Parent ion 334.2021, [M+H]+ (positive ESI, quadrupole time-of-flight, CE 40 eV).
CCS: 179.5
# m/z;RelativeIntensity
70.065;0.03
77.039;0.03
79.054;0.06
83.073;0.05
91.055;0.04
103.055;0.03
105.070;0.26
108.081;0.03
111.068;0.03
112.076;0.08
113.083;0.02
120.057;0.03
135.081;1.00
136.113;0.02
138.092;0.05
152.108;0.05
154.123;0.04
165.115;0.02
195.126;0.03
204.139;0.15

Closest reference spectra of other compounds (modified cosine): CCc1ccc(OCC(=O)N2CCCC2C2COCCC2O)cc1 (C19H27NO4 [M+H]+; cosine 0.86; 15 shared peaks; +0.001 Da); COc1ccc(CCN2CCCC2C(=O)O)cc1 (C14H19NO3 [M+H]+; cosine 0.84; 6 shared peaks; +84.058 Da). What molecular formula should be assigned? C19H27NO4. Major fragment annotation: 204.139 C13H18NO+, 135.081 C9H11O+, 105.070 C8H9+. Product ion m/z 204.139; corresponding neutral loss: C6H10O3. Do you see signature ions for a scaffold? 91.055 = benzyl/tropylium. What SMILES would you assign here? CCc1ccccc1OCC(=O)N1CCCC1C1COCCC1O.
